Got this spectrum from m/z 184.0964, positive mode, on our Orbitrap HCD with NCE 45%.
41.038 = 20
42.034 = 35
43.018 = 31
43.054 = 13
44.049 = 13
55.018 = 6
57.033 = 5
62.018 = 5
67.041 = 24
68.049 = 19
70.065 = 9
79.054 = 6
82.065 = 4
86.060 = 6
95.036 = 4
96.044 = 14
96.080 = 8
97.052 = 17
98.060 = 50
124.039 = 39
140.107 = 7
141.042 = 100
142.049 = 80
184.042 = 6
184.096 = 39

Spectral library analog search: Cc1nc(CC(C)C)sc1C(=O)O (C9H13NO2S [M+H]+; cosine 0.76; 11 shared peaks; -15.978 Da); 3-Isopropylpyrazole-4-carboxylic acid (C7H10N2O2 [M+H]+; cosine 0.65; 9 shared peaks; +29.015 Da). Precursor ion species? [M+H]+. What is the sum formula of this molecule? C9H13NO3. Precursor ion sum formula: C9H14NO3+. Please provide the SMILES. Cc1nc(CC(C)C)oc1C(=O)O.
